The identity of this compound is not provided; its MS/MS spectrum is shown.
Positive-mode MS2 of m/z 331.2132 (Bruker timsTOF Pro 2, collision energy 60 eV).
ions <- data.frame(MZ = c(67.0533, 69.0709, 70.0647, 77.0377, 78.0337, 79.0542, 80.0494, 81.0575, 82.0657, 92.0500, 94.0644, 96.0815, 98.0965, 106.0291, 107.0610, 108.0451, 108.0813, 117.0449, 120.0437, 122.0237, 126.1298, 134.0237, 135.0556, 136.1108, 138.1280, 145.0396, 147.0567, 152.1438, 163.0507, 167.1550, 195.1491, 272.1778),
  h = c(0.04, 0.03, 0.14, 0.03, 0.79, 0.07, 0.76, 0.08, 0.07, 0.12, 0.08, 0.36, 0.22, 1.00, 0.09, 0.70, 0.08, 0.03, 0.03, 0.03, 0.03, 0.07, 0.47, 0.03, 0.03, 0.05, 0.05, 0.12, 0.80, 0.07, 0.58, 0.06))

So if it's [M+H]+, the molecule itself is 331.2132 - 1.0073 = 330.2059 Da.
Formula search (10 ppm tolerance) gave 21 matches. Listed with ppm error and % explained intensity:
C18H26N4O2 +1.1 ppm, 99%
C13H27ClN8 +3.6 ppm, 98%
C11H23FN10O +5.7 ppm, 97%
No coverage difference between C18H26N4O2 and C13H27ClN8 was observed; formula = C18H26N4O2 (+1.1 ppm, RDBE 8).
Formulas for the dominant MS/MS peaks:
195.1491 C11H19N2O+, loss of C7H8N2O
163.0507 C8H7N2O2+, loss of C10H20N2
135.0556 C7H7N2O+, loss of C11H20N2O
108.0451 C6H6NO+, loss of C12H21N3O
106.0291 C6H4NO+, loss of C12H23N3O
80.0494 C5H6N+, loss of C13H21N3O2
78.0337 C5H4N+, loss of C13H23N3O2
Substructures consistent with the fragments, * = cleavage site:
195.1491 *C(=O)N1CCC(C2CCN(C)CC2)C1
163.0507 *C(=O)c1ccc(C(=O)NC)nc1
135.0556 *c1ccc(C(=O)NC)nc1
78.0337 *c1ccc(*)nc1
The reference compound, CNC(=O)c1ccc(C(=O)N2CCC(C3CCN(C)CC3)C2)cn1, has the formula C18H26N4O2.
